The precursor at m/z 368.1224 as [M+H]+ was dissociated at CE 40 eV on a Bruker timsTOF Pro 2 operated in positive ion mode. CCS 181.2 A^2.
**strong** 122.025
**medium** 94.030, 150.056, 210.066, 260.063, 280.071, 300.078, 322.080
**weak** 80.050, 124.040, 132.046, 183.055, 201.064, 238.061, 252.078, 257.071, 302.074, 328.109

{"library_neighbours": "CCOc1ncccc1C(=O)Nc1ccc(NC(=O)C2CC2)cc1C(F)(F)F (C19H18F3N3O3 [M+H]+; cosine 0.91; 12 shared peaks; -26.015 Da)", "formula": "C17H16F3N3O3", "groups": "amide, benzene ring, pyridine, trifluoromethyl", "name": "N-[4-acetamido-2-(trifluoromethyl)phenyl]-2-ethoxypyridine-3-carboxamide", "smiles": "CCOc1ncccc1C(=O)Nc1ccc(NC(C)=O)cc1C(F)(F)F"}
